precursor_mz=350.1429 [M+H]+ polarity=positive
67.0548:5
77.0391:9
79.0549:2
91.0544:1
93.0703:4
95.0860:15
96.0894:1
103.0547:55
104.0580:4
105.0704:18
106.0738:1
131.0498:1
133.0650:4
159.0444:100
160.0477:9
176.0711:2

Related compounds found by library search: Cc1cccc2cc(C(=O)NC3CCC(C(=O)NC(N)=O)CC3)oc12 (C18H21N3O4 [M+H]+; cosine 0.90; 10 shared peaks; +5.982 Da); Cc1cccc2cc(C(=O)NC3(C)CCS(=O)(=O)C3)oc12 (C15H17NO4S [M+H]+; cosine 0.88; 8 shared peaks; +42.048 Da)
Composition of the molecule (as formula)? C18H23NO4S
Fragmentation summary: 159.0444 C10H7O2+; 105.0704 C8H9+; 103.0547 C8H7+; 95.0860 C7H11+; 77.0391 C6H5+
Anyone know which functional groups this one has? amide, sulfone, benzene ring, furan
What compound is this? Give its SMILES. Cc1cccc2oc(C(=O)NCC3(S(C)(=O)=O)CCCCC3)cc12
Instrument: Bruker timsTOF Pro 2
Energy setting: 60 eV
Collision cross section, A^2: 182.5
